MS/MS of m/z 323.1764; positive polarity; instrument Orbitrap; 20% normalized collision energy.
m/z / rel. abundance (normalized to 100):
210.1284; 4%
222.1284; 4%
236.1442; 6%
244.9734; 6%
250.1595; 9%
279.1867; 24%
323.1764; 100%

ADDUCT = [M+H]+
FORMULA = C20H22N2O2
SMILES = CCC12C=C(C(=O)O)n3c4c(c5ccccc53)CCN(CCC1)C42
NAME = Apovincaminic acid
